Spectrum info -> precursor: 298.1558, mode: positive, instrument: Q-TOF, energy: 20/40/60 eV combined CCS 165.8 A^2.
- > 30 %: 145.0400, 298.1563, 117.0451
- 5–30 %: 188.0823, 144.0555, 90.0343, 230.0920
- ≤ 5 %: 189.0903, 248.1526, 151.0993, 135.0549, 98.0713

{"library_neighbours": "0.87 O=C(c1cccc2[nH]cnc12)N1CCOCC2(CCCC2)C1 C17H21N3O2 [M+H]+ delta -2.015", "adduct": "[M+H-CH3OH]+", "formula": "C18H23N3O3", "fragments": "230.0920 C12H12N3O2+, 188.0823 C10H10N3O+, 145.0400 C8H5N2O+, 144.0555 C8H6N3+, 117.0451 C7H5N2+", "smiles": "COC1CCCC1C1COCCN1C(=O)c1cccc2[nH]cnc12", "name": "4-[3-(2-methoxycyclopentyl)morpholine-4-carbonyl]-1H-1,3-benzodiazole"}
